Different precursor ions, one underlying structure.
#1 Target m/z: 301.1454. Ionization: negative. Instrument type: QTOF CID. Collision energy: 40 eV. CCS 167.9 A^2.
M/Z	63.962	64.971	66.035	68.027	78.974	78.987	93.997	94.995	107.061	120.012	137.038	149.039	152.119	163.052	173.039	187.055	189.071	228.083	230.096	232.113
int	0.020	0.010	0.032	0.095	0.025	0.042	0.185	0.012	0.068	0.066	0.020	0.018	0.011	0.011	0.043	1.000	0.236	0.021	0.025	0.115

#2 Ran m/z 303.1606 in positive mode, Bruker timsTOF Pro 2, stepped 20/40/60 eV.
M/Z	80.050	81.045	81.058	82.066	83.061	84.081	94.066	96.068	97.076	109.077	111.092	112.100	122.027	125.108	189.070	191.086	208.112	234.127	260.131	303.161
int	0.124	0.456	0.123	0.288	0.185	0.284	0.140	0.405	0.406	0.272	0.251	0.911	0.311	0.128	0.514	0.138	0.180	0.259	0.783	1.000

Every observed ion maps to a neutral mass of 302.1527 from 301.1454 as [M-H]-, 302.1533 from 303.1606 as [M+H]+.
What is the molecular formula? C11H22N6O2S. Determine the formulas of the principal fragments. from the [M-H]- precursor, 232.113 C9H18N3O2S-; 189.071 C7H13N2O2S-; 187.055 C7H11N2O2S-; 93.997 CH4NO2S-; 68.027 C2H2N3-. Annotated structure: CN(C)C1CN(CCNS(C)(=O)=O)CC1n1ccnn1. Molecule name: N-{2-[(3R,4S)-3-(dimethylamino)-4-(1H-1,2,3-triazol-1-yl)pyrrolidin-1-yl]ethyl}methanesulfonamide.
